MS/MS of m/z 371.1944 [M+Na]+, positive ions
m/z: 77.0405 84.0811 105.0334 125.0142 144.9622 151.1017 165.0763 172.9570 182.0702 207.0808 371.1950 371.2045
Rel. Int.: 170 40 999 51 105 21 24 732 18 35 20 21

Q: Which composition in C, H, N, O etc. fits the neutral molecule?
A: C19H28N2O4
Q: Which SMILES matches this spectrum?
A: CCOC1CC(NC(=O)N2CCOC(c3ccc(C)o3)C2)C12CCC2
Q: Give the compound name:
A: N-{3-ethoxyspiro[3.3]heptan-1-yl}-2-(5-methylfuran-2-yl)morpholine-4-carboxamide
Q: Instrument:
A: Bruker timsTOF Pro 2
Q: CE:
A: 40 eV
Q: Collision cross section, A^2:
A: 192.2
